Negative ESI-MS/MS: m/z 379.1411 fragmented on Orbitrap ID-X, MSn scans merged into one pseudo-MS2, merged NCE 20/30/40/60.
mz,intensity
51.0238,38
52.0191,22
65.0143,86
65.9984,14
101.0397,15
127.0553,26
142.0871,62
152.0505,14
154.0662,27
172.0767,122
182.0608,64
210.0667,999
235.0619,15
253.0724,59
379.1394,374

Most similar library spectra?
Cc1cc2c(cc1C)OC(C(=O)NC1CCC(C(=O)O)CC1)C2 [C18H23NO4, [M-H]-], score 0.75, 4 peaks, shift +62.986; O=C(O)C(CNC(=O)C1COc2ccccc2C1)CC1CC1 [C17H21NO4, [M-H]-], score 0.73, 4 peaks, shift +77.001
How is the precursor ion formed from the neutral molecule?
[M-H]-
What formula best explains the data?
C20H20N4O4
Report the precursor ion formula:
C20H19N4O4-
Enter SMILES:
O=C(NC1CCCCC1C(=O)O)c1c[nH]n2c(=O)cc(-c3ccccc3)nc12
